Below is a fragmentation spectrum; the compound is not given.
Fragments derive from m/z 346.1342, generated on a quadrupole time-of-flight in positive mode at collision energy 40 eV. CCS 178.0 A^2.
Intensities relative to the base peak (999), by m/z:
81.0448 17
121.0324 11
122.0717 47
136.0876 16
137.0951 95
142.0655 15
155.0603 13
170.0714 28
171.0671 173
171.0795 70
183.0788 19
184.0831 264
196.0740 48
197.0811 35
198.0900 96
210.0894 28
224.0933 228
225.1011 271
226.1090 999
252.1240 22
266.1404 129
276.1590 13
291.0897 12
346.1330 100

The [M+H]+ assignment implies a neutral mass of 346.1342 - 1.0073 = 345.1269 Da.
Elemental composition C16H19N5O2S (+2.8 ppm, RDBE 10), picked from 68 formulas within 10 ppm.
Breaking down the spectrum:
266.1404 C15H16N5+, loss of CH4O2S
226.1090 C12H12N5+, loss of C4H8O2S
224.0933 C12H10N5+, loss of C4H10O2S
197.0811 C11H9N4+, loss of C5H11NO2S
171.0671 C9H7N4+, loss of C7H13NO2S
Name: N-(1-methanesulfonylpropan-2-yl)-N-methyl-5-phenyl-[1,2,4]triazolo[1,5-a]pyrimidin-7-amine; Formula: C16H19N5O2S; SMILES: C(C)(CS(C)(=O)=O)N(C)c1cc(-c2ccccc2)nc2ncnn12
